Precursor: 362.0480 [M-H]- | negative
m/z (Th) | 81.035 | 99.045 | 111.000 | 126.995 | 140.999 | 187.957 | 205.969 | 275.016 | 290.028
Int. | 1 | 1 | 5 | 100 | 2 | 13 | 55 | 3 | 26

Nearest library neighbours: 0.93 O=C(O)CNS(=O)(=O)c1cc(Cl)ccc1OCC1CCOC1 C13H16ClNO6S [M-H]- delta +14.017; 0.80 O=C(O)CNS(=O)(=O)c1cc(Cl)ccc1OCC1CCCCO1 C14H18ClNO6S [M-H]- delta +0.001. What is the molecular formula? C14H18ClNO6S. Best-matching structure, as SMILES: CC(NS(=O)(=O)c1cc(Cl)ccc1OCC1CCOC1)C(=O)O. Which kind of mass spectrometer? Bruker timsTOF Pro 2. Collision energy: 40 eV. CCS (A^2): 179.7.
